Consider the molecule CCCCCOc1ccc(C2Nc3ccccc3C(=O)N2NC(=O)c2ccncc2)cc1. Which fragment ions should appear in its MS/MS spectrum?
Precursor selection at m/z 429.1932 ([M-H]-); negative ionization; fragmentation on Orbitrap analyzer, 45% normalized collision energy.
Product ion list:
    41.998;0.42 "CNO-"
    118.029;0.25 "C7H4NO-"
    118.040;0.25 "C6H4N3-"
    121.040;0.46 "C6H5N2O-"
    122.024;0.24
    134.048;0.35 "C7H6N2O-"
    136.051;0.45 "C6H6N3O-"
    145.040;1.00 "C8H5N2O-"
    162.030;0.66 "C7H4N3O2-"
    222.055;0.78 "C14H8NO2-"
    223.063;0.49
    236.058;0.40 "C14H8N2O2-"
    237.066;0.35 "C14H9N2O2-"
    265.072;0.35 "C14H9N4O2-"
    307.144;0.22 "C19H19N2O2-"
    310.155;0.25 "C18H20N3O2-"
